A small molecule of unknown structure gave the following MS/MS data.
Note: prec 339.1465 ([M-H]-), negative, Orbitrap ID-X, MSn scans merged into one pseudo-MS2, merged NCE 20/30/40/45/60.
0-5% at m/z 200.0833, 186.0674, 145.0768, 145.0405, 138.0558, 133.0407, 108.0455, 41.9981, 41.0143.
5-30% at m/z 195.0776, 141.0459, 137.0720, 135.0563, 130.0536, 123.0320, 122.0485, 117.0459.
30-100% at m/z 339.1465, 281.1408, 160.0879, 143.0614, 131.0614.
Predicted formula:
C18H20N4O3
What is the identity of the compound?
EiM08-43218
Predicted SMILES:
COc1cn(CC(=O)NCCc2nc3ccccc3[nH]2)c(C)cc1=O
